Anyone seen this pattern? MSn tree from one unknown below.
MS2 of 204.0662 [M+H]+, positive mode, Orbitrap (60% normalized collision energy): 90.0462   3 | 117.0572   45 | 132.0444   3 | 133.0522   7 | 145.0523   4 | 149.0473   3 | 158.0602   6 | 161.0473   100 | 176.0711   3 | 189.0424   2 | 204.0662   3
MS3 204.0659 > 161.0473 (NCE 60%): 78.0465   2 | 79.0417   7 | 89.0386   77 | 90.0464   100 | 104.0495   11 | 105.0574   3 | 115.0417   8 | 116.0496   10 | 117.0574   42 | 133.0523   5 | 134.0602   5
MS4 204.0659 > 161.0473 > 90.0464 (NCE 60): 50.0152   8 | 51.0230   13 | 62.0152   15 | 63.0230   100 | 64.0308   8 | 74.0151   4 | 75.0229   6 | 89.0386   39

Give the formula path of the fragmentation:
C11H10NO3+ -(C2H3O)-> C9H7NO2+
Q: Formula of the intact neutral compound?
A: C11H9NO3
Q: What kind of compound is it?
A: Quinolines and derivatives / Quinoline carboxylic acids
Q: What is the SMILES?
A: COc1ccc2nccc(C(=O)O)c2c1
Q: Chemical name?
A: Quininic acid
Q: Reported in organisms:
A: Abutilon theophrasti
